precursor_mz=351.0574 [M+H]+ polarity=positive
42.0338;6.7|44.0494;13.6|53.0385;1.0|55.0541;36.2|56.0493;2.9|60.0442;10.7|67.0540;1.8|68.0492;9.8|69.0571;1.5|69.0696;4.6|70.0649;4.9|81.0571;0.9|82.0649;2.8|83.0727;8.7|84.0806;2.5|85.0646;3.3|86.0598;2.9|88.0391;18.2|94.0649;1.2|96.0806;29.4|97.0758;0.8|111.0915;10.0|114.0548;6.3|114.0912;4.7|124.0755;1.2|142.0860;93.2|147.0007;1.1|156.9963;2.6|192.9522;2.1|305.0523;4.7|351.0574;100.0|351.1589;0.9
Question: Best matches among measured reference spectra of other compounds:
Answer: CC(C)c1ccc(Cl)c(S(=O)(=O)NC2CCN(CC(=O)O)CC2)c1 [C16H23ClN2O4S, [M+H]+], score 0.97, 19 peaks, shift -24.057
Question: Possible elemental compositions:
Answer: C13H16ClFN2O4S (-0.6 ppm), C16H12ClF5O (+1.3 ppm), C14H9ClF2N6O (+1.9 ppm), C20H12FO3P (-2.0 ppm), C9H14F3N2O7P (+3.0 ppm); 68 CHNOPSFCl formulas within 5 ppm
Question: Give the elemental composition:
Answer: C13H16ClFN2O4S
Question: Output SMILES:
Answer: O=C(O)CN1CCC(NS(=O)(=O)c2cc(F)cc(Cl)c2)CC1
Question: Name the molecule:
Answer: 2-[4-(3-chloro-5-fluorobenzenesulfonamido)piperidin-1-yl]acetic acid
Question: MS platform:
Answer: Orbitrap ID-X, MSn scans merged into one pseudo-MS2
Question: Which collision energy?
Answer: NCE 15/20/40/60 merged
